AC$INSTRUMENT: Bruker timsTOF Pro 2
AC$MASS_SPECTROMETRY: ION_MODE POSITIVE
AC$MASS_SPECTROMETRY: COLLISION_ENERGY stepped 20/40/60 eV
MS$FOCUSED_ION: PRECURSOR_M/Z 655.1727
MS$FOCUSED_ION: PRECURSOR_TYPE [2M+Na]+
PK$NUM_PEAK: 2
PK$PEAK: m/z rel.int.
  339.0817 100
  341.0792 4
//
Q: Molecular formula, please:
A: C13H20N2O3S2
Q: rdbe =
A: 5
